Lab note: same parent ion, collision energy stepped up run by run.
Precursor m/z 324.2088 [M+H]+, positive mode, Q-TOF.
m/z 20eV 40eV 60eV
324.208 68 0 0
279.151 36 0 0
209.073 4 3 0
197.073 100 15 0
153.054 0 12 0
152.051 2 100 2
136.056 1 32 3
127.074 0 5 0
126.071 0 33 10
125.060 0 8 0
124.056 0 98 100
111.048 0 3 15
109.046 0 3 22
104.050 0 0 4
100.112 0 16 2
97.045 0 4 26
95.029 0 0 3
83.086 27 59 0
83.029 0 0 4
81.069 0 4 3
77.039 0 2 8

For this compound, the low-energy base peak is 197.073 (C9H10FN2O2+) and the high-energy base peak is 124.056 (C7H7FN+).
fragments	279.151 C15H20FN2O2+, 197.073 C9H10FN2O2+, 152.051 C8H7FNO+, 136.056 C8H7FN+, 126.071 C7H9FN+, 124.056 C7H7FN+, 111.048 C6H6FN+, 109.046 C7H6F+
formula	C17H26FN3O2
smiles	CCC(CC)(CNC(=O)C(=O)Nc1ccc(F)c(C)c1)N(C)C
